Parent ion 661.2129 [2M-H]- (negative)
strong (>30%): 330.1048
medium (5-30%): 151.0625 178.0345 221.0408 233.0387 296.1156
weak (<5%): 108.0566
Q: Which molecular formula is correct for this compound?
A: C15H17N5O2S
Q: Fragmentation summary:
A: 296.1156 C15H14N5O2-; 178.0345 C9H8NOS-; 151.0625 C6H7N4O-
Q: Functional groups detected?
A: amide, lactam, thioether, benzene ring
Q: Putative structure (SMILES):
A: [nH]1nc(CCNC(=O)c2ccc3c(c2)NC(=O)C(C)S3)nc1C
Q: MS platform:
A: Bruker timsTOF Pro 2
Q: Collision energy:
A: 60 eV
Q: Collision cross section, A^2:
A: 235.0
